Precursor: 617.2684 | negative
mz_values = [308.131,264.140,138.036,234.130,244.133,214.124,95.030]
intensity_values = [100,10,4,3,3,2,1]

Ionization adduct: [2M-H]-
So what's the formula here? C16H20FNO4
Structure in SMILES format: O=C(O)c1ccc(C(=O)N2CCC(CO)(CCC)C2)c(F)c1
MS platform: Bruker timsTOF Pro 2
Which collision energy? 40 eV
CCS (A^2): 237.2
